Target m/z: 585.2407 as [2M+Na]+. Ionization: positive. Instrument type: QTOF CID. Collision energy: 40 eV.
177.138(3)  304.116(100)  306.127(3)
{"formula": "C14H19NO5", "fragments": "304.116 C14H19NNaO5+"}
